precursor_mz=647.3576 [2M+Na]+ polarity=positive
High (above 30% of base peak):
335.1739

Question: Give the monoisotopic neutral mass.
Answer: 312.1838
Question: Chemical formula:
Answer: C19H24N2O2
Question: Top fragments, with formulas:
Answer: 335.1739 C19H24N2NaO2+
Question: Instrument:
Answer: Bruker timsTOF Pro 2
Question: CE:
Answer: 60 eV
Question: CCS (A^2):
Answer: 267.1
